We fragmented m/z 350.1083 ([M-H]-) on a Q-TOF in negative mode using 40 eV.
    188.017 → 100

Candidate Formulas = C18H17N5OS (+0.6 ppm), C17H22ClN3OS (-4.7 ppm), C10H16ClF2N9O (+6.1 ppm), C15H27ClNO2PS (-9.4 ppm), C16H27Cl2NOS (-9.9 ppm); 79 CHNOPSFCl formulas within 10 ppm
Formula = C18H17N5OS
Smiles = CN(C)C(=O)C(Sc1n[nH]c2nc3ccccc3n12)c1ccccc1
